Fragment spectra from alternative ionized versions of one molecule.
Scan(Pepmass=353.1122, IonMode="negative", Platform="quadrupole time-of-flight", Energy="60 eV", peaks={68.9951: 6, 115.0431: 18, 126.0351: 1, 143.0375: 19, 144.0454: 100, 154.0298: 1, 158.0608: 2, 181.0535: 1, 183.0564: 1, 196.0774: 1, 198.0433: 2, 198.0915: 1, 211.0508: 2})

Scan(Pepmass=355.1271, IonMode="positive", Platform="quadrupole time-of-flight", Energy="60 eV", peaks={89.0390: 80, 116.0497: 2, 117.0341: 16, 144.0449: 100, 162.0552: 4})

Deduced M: 354.1195 from 353.1122 as [M-H]-, 354.1198 from 355.1271 as [M+H]+.
- What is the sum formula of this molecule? C17H17F3N2O3
- Fragment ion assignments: from the [M-H]- precursor, 144.0454 C9H6NO-, 143.0375 C9H5NO-, 115.0431 C8H5N-, 68.9951 CF3-
- Name: 3-[2,2-dimethyl-6-(trifluoromethyl)morpholine-4-carbonyl]-1,2-dihydroisoquinolin-1-one
- Best-matching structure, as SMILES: c1(=O)[nH]c(C(=O)N2CC(C(F)(F)F)OC(C)(C)C2)cc2ccccc12
